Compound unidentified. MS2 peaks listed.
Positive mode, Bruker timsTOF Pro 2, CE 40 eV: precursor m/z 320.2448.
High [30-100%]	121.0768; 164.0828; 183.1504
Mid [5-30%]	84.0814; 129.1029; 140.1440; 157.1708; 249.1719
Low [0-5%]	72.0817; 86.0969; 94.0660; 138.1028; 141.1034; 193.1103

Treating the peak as [M+H]+ leaves a neutral of 320.2448 - 1.0073 = 319.2375 Da.
Against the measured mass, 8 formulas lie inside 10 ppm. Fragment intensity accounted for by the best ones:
C17H29N5O +1.0 ppm, 97%
C14H30FN5O2 -2.6 ppm, 63%
C15H34N3O2P -4.2 ppm, 64%
C16H34ClN3O -4.8 ppm, 18%
C14H33N5OS -9.6 ppm, 63%
Final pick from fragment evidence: C17H29N5O, at +1.0 ppm, RDBE 6.
Major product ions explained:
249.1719 C13H21N4O+, loss of pyrrolidine (C4H9N)
183.1504 C10H19N2O+, loss of C7H11N3
164.0828 C8H10N3O+, loss of C9H20N2
140.1440 C9H18N+, loss of C8H12N4O
121.0768 C7H9N2+, loss of C10H21N3O
Likely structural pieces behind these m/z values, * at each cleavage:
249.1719 *CC(C)(C)CNC(=O)NC1CCc2[nH]cnc2C1
183.1504 *C(=O)NCC(C)(C)CN1CCCC1
164.0828 *C(=O)NC1CCc2[nH]cnc2C1
140.1440 *CC(C)(C)CN1CCCC1
Best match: 1-[2,2-dimethyl-3-(pyrrolidin-1-yl)propyl]-3-(4,5,6,7-tetrahydro-1H-1,3-benzodiazol-5-yl)urea (C17H29N5O), SMILES CC(C)(CNC(=O)NC1CCc2[nH]cnc2C1)CN1CCCC1
